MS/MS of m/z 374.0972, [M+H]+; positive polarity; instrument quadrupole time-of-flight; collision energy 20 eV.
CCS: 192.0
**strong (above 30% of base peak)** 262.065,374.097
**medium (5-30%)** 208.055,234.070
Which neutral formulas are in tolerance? C18H16FN3O3S (+0.8 ppm), C18H14ClF2N5 (-1.8 ppm), C11H13F2N9O2S (+4.9 ppm), C12H25Cl2N5S2 (-7.8 ppm); 126 CHNOPSFCl formulas within 10 ppm
So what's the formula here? C18H16FN3O3S
Peak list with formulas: 262.065 C12H12N3O2S+
Q: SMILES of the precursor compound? COc1ccc(-c2nsc(NC(=O)C(C)Oc3ccc(F)cc3)n2)cc1
